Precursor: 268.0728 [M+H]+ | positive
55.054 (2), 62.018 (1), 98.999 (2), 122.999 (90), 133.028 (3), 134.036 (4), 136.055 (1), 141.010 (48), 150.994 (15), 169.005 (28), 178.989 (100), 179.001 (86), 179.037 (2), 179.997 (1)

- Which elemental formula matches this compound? C13H14ClNO3
- Identify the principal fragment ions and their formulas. 178.989 C9H4ClO2+, 150.994 C8H4ClO+, 122.999 C7H4Cl+
- Assigned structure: CC(C)(O)CNC(=O)c1ccc(Cl)c2occc12
- MS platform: Orbitrap ID-X
- Energy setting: NCE 60%
